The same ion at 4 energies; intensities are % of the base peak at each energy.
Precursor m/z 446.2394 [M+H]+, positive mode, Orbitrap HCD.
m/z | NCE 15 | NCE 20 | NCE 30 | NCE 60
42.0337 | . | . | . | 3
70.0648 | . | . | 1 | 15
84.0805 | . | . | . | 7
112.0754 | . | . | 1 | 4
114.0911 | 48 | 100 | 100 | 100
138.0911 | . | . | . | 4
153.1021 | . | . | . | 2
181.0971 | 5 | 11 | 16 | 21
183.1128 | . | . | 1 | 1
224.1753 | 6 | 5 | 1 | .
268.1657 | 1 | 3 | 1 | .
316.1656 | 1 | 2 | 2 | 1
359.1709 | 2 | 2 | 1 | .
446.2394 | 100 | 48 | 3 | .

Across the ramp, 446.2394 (C22H32N5O5+) is the base peak at the low end and 114.0911 (C6H12NO+) at the high end.
Fragments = 181.0971 C9H13N2O2+, 114.0911 C6H12NO+, 70.0648 C4H8N+
Formula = C22H31N5O5
Smiles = COc1ccc(-c2noc(N3CCC(C(=O)NCCN4CCOCC4)CC3)n2)cc1OC
Name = 1-[3-(3,4-DIMETHOXYPHENYL)-1,2,4-OXADIAZOL-5-YL]-N-[2-(MORPHOLIN-4-YL)ETHYL]PIPERIDINE-4-CARBOXAMIDE
